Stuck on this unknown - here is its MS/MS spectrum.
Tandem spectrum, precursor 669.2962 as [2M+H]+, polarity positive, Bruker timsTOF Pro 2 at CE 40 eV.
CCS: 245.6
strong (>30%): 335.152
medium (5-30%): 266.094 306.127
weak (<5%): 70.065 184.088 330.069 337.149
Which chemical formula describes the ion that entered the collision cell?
C36H47Cl2N4O4+
Fragment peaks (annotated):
335.152 C18H24ClN2O2+, 266.094 C14H17ClNO2+
Which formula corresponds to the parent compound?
C18H23ClN2O2
Rings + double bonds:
8
Detected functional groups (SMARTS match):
amide, lactam, benzene ring, aryl chloride
Compound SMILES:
Clc1ccc(CC)c(NC(=O)C2CC(=O)N(C3CC3)C2)c1CC
